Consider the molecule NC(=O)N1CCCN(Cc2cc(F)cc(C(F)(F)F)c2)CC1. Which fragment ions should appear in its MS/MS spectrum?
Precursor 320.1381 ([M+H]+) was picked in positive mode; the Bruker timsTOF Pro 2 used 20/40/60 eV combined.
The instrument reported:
strong (>30%): 177.033 277.134 [C13H17F4N2+]
medium (5-30%): 127.037 234.091 [C11H12F4N+]
weak (<5%): 99.093 [C5H11N2+] 220.075 [C10H10F4N+] 249.102 [C11H13F4N2+] 275.081 [C12H11F4N2O+]
